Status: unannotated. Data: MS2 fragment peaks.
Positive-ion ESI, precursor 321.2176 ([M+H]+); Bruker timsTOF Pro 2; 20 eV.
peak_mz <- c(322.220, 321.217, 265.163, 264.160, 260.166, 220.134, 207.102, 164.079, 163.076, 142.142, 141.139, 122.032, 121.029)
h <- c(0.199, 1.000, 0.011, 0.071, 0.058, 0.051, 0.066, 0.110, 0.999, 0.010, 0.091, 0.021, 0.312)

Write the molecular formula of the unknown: C18H28N2O3
Assigned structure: CC(C)Oc1ccc(C(=O)N2CC(C)N(CCO)C(C)C2)cc1
